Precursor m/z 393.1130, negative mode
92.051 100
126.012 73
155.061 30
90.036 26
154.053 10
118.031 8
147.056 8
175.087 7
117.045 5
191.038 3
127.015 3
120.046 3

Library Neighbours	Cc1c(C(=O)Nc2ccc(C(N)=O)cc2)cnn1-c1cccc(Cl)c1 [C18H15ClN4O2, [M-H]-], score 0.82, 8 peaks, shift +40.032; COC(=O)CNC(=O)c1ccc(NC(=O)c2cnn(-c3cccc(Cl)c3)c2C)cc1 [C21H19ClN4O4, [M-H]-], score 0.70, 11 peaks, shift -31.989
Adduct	[M-H]-
Neutral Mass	394.1197
Formula	C21H19ClN4O2
Smiles	Cc1c(C(=O)Nc2ccc(C(=O)NC3CC3)cc2)cnn1-c1ccccc1Cl
Instrument	Bruker timsTOF Pro 2
Collision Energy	60 eV
Ccs	208.8
